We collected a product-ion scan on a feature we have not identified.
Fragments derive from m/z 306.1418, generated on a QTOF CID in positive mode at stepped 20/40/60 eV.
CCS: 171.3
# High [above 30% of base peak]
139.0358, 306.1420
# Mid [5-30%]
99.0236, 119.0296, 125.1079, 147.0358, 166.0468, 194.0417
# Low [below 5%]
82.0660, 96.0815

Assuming [M+H]+, subtracting the adduct gives 306.1418 - 1.0073 = 305.1345 Da for the neutral.
Exam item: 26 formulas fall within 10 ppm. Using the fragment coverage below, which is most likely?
C11H23N5OS2 +0.4 ppm, 79%
C11H15N9O2 -1.1 ppm, 64%
C16H17F2N3O +1.8 ppm, 98%
C10H19N5O6 +3.2 ppm, 79%
C9H14F3N9 +6.9 ppm, 83%
Going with C16H17F2N3O here - most fragments fit it, +1.8 ppm off, RDBE 9.
Can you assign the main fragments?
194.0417 C10H6F2NO+, loss of C6H12N2
166.0468 C9H6F2N+, loss of C7H12N2O
125.1079 C7H13N2+, loss of C9H5F2NO
Bond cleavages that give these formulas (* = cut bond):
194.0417 *Cc1coc(-c2ccc(F)c(F)c2)n1
125.1079 *CN1CC2CCC(C1)N2
We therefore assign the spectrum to n1c(CN2CC3CCC(C2)N3)coc1-c1ccc(F)c(F)c1, a compound of formula C16H17F2N3O.
Note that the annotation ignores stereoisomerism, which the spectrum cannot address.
